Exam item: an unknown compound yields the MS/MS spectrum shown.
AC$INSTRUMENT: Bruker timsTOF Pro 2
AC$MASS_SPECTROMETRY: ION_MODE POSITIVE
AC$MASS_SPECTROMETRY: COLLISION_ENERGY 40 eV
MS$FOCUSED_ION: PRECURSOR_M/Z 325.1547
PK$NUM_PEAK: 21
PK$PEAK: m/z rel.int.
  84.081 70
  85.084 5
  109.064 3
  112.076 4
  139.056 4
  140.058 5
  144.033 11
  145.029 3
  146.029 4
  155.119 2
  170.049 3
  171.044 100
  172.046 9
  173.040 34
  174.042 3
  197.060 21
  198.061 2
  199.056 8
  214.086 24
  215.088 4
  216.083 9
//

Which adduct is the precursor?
[M+H]+
Molecular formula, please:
C14H21ClN6O
How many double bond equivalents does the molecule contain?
7
Annotation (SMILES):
Nc1ncnc(N2CCN(C3CCCCNC3=O)CC2)c1Cl
